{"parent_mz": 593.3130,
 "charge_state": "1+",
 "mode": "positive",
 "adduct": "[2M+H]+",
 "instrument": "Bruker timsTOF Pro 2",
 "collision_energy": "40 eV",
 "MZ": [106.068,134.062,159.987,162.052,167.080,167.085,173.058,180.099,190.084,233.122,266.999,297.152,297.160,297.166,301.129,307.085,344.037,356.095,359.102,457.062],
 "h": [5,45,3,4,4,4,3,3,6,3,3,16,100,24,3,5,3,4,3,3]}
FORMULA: C18H20N2O2
FRAGMENTS: 297.160 C18H21N2O2+; 173.058 C11H9O2+; 134.062 C8H8NO+
RDBE: 10
SMILES: C1CC1c1[nH]ccc1C(=O)N1CCC(Oc2ccccc2)C1
